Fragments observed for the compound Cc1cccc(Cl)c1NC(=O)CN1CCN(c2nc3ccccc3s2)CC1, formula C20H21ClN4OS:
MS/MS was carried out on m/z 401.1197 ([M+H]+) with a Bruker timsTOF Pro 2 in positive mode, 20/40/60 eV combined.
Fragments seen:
80.050 <4> (C5H6N+)
82.066 <10> (C5H8N+)
150.038 <6>
151.034 <14>
177.049 <47> (C9H9N2S+)
203.065 <11> (C11H11N2S+)
232.091 <42> (C12H14N3S+)
401.120 <100> (C20H22ClN4OS+)
Collision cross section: 191.2
